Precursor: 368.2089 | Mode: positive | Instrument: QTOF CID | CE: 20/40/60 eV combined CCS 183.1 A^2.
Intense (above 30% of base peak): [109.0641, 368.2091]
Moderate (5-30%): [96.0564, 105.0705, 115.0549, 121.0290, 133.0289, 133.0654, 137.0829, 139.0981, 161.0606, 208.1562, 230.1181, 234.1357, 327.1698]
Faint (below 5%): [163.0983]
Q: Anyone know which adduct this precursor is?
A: [M+H]+
Q: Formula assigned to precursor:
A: C20H26N5O2+
Q: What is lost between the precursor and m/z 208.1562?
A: C10H8O2
Q: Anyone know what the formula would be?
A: C20H25N5O2
Q: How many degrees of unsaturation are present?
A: 11
Q: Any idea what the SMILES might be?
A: c1ccc(C(=O)N2CCC(N(C)Cc3nccc(N)n3)C2)c(OCC=C)c1
